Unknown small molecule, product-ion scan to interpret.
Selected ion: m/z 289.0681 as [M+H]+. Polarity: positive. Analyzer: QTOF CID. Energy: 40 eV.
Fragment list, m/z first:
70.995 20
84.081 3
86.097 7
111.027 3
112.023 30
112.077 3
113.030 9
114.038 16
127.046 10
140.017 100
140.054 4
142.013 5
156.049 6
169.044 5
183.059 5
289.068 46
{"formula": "C11H16N2O3S2", "smiles": "Cc1nc(C)c(C(=O)N2CCCS(=O)(=O)CC2)s1"}
